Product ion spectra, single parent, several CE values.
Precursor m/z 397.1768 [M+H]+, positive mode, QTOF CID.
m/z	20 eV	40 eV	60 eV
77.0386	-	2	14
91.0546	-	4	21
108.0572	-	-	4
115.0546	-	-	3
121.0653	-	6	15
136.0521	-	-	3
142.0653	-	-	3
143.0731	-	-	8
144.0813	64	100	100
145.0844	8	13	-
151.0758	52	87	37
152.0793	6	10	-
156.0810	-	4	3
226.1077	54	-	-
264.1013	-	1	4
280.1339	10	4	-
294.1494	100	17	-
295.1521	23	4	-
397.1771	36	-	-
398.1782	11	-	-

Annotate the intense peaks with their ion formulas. 226.1077 C11H16NO4+; 151.0758 C9H11O2+; 144.0813 C10H10N+; 121.0653 C8H9O+; 91.0546 C7H7+; 77.0386 C6H5+. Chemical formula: C22H24N2O5. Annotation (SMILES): COc1cc(CN(CC(=O)O)C(=O)Cc2c[nH]c3cccc(C)c23)cc(OC)c1.
